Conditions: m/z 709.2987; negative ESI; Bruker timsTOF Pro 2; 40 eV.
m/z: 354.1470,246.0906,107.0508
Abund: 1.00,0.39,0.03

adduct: [2M-H]-
formula: C19H21N3O4
fragments: 354.1470 C19H20N3O4-; 107.0508 C7H7O-
groups: amide; alcohol; benzene ring; imidazole
smiles: Cc1cccc(OCC(O)CNC(=O)c2ccc3c(c2)[nH]c(=O)n3C)c1
